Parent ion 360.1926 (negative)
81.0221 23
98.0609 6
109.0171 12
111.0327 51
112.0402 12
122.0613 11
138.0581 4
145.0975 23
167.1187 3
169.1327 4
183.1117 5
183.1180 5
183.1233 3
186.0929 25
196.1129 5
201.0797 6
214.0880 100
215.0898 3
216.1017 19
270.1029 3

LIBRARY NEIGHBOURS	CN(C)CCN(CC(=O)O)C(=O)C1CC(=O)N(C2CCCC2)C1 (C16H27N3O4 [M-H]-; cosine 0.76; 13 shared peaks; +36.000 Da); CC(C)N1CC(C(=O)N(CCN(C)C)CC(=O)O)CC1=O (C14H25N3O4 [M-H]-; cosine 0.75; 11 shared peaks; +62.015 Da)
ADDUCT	[M-H]-
NEUTRAL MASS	361.2002
FORMULA	C19H27N3O4
FRAGMENTS	214.0880 C13H12NO2-; 186.0929 C12H12NO-; 111.0327 C5H5NO2-
SMILES	Cc1ccc(CN2CC(C(=O)N(CCN(C)C)CC(=O)O)CC2=O)cc1
NAME	2-{N-[2-(dimethylamino)ethyl]-1-{1-[(4-methylphenyl)methyl]-5-oxopyrrolidin-3-yl}formamido}acetic acid
INSTRUMENT	Bruker timsTOF Pro 2
COLLISION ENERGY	40 eV
CCS	203.6
